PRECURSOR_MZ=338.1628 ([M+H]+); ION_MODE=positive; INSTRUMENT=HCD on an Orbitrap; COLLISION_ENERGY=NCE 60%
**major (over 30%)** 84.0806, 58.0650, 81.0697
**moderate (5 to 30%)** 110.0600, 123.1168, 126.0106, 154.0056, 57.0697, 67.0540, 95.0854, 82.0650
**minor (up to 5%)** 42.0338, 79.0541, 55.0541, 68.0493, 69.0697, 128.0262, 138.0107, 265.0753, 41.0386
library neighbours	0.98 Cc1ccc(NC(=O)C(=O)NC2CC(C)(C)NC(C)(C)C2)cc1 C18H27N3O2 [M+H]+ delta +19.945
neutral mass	337.1557
formula	C17H24ClN3O2
fragments	84.0806 C5H10N+; 81.0697 C6H9+; 58.0650 C3H8N+
class	Carboxylic acids and derivatives / Amino acids, peptides, and analogues
smiles	N(C(=O)C(=O)NC1CC(C)(C)NC(C)(C)C1)c1ccc(Cl)cc1
